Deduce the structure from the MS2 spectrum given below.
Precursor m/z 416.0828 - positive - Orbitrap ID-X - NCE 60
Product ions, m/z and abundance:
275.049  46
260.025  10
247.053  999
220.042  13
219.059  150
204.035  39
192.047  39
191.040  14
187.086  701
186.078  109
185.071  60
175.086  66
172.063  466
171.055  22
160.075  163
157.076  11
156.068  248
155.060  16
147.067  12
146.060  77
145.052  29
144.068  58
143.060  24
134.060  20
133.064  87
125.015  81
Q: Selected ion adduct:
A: [M+H]+
Q: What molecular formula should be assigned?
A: C20H18ClN3O3S
Q: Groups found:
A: amide, methoxy, thioether, benzene ring, aryl chloride
Q: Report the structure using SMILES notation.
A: COc1ccc(-n2ccnc(SCC(=O)NCc3ccccc3Cl)c2=O)cc1
